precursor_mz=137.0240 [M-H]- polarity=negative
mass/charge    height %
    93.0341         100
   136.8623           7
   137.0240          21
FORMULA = C7H6O3
PRECURSOR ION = C7H5O3-
CLASS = Benzoic acids and derivatives
NP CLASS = Shikimates and Phenylpropanoids; Phenolic acids (C6-C1)
SMILES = c1cc(O)ccc1C(=O)O
NAME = 4-HYDROXYBENZOIC ACID
REPORTED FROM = Lithospermum erythrorhizon, Olea europaea and 248 more
INSTRUMENT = Orbitrap ID-X
COLLISION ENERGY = NCE 20%
